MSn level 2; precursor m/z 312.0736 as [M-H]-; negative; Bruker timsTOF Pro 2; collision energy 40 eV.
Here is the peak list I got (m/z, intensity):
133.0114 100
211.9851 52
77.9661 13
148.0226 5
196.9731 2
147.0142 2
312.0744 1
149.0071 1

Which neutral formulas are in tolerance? C14H11N5O4 (-0.7 ppm), C14H19NO3S2 (+0.8 ppm), C16H18Cl2FN (+2.7 ppm), C8H17Cl2N7O2 (-3.8 ppm), C6H15F4N5O3S (-7.3 ppm); 50 CHNOPSFCl formulas within 10 ppm. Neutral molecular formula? C14H19NO3S2. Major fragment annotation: 211.9851 C8H6NO2S2-, 133.0114 C8H5S-, 77.9661 NO2S-. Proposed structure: CC(C)C(C)(O)CNS(=O)(=O)c1cc2ccccc2s1.
